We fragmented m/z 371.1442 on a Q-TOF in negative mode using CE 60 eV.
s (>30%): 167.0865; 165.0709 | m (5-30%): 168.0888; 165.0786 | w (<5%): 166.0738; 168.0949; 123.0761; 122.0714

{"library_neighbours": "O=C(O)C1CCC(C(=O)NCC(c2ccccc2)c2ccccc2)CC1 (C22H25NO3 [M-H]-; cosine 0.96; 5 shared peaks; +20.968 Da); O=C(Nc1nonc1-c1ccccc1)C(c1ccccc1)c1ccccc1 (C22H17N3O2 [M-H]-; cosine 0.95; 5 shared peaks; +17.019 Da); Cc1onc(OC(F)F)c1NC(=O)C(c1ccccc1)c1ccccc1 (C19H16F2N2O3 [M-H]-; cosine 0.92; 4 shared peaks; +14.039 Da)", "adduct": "[M-H]-", "formula": "C20H24N2O3S", "smiles": "O=C(NCCN1CCS(=O)(=O)CC1)C(c1ccccc1)c1ccccc1"}
